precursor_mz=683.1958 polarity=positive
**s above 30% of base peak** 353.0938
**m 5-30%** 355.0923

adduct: [2M+Na]+
neutral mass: 330.1038
formula: C17H18N2O3S
instrument: Bruker timsTOF Pro 2
collision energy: 40 eV
ccs: 252.1
